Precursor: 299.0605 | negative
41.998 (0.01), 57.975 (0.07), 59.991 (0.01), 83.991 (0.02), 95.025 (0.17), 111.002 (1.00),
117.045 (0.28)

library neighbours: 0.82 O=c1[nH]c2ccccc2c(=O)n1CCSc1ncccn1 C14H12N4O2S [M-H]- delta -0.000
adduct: [M-H]-
neutral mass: 300.0681
formula: C14H12N4O2S
fragments: 117.045 C7H5N2-, 111.002 C4H3N2S-
smiles: c1c(C#N)cccc1NC(=O)OCCSc1ncccn1
instrument: Orbitrap ID-X
collision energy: NCE 15/20/60 merged
